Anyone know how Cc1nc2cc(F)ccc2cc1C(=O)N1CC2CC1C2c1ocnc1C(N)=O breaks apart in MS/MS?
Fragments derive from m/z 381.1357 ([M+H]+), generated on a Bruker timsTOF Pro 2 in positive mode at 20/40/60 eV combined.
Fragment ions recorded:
188.0513 100
160.0566 68
381.1363 62
134.0247 20
133.0456 12
151.0512 11
134.0408 10
106.0296 5
140.0503 5
158.0411 5
135.0342 3
229.0770 3
